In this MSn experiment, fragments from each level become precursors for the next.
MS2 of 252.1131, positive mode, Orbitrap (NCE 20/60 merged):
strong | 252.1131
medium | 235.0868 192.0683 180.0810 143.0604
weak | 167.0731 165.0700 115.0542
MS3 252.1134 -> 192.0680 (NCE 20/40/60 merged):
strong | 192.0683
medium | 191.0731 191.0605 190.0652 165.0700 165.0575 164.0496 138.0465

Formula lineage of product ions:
C15H14N3O+ -(C2H6NO)-> C13H8N2+
ADDUCT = [M+H]+
FORMULA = C15H13N3O
SMILES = Cc1ccc(-c2cc(-c3ccco3)nc(N)n2)cc1
